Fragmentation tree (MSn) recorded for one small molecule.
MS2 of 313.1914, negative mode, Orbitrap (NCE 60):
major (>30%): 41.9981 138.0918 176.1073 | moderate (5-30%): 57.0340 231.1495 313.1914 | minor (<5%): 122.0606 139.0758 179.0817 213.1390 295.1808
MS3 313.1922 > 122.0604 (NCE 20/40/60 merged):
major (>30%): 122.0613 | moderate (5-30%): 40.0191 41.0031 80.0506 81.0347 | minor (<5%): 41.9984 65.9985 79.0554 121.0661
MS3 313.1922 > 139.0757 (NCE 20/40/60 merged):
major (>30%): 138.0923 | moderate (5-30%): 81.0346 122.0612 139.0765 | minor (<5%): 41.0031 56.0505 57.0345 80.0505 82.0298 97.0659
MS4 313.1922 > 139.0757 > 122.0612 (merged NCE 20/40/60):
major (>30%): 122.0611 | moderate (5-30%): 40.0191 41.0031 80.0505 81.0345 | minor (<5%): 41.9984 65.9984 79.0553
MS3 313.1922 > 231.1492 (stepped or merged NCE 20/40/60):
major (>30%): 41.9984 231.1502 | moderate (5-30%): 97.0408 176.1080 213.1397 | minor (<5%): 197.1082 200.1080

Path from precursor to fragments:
C19H25N2O2- -(C12H17NO)-> C7H8NO-
C19H25N2O2- -(C5H6O)-> C14H19N2O-
1. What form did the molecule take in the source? [M-H]-
2. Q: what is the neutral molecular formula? C19H26N2O2
3. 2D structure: CC1(C)CC(=O)C=C(NNC(=O)c2ccc(C(C)(C)C)cc2)C1
